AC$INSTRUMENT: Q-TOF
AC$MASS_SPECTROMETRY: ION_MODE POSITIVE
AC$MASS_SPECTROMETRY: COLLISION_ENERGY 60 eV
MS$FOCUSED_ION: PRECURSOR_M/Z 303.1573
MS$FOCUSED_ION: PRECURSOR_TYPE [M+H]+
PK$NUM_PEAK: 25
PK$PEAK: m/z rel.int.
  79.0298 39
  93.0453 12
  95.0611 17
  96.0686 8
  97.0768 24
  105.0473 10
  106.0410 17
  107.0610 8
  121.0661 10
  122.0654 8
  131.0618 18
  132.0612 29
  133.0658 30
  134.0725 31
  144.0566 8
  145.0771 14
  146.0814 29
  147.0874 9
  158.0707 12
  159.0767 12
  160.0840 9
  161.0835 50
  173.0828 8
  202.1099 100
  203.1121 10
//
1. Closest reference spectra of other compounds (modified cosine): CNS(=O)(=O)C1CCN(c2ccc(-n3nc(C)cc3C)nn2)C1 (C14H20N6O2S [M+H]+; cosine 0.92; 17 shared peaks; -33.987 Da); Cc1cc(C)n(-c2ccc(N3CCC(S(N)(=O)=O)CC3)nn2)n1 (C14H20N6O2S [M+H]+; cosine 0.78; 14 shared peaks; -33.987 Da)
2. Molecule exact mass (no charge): 302.1491
3. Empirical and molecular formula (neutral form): C14H18N6O2
4. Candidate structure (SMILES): Cc1cc(C)n(-c2ccc(N3CCC(O)(C(N)=O)C3)nn2)n1
5. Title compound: 1-[6-(3,5-dimethyl-1H-pyrazol-1-yl)pyridazin-3-yl]-3-hydroxypyrrolidine-3-carboxamide
